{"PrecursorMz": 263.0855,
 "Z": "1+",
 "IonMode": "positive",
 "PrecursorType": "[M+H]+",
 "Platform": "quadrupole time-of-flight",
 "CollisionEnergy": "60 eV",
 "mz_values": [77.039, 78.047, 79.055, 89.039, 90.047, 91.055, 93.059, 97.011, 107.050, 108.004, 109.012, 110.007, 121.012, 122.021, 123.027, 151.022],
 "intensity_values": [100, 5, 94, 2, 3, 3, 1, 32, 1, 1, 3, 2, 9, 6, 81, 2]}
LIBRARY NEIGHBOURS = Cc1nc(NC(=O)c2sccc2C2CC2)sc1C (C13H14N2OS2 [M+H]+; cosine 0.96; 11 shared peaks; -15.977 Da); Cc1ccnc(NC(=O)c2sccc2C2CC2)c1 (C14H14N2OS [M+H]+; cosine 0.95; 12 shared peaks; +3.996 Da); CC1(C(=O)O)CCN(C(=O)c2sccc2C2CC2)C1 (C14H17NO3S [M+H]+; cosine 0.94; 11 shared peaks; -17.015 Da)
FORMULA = C13H14N2O2S
PRECURSOR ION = C13H15N2O2S+
RDBE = 8
GROUPS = amide; thiophene
SMILES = c1(C2CC2)ccsc1C(=O)NCc1cc(C)on1
